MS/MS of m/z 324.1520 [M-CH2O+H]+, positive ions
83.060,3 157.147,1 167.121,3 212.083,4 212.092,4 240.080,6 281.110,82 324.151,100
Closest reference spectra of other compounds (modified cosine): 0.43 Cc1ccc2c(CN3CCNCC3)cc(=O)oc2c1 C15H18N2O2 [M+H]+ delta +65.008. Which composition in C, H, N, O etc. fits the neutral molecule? C17H21F2N3O3. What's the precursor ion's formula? C16H20F2N3O2+. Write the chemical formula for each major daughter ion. 281.110 C14H15F2N2O2+, 83.060 C4H7N2+. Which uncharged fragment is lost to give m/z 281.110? C2H5N. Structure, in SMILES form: CN1CCN(C2CCCN(c3ccc(OC(F)F)cc3)C2=O)CC1=O. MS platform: Bruker timsTOF Pro 2. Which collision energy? 20 eV. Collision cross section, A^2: 177.1.
